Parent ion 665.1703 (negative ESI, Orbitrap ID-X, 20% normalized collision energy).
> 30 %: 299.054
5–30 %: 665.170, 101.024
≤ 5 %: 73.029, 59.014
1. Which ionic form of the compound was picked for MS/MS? [M-H]-
2. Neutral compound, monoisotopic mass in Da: 666.1796
3. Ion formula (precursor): C30H33O17-
4. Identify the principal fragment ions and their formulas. 299.054 C16H11O6-; 101.024 C4H5O3-; 73.029 C3H5O2-; 59.014 C2H3O2-
5. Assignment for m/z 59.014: C2H3O2-
6. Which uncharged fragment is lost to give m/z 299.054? C14H22O11
7. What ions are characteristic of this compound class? 59.014 = acetate or sugar cross-ring ion
8. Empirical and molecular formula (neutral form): C30H34O17
9. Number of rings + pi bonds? 14
10. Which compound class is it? Phenylpropanoids and polyketides > Flavonoids > Flavonoid glycosides
11. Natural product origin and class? Shikimates and Phenylpropanoids / Flavonoids
12. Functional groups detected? ester, phenol, alcohol, methoxy, glycoside, benzene ring
13. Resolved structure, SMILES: COc1ccc(-c2cc(=O)c3c(O)cc(OC4OC(CO)C(O)C(O)C4OC4OC(COC(C)=O)C(O)C(O)C4O)c(O)c3o2)cc1
14. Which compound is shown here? 7-[2-O-(6-O-Acetyl-beta-D-allopyranosyl)-beta-D-glucopyranosyloxy]-5,8-dihydroxy-4'-methoxyflavone
15. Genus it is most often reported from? Sideritis
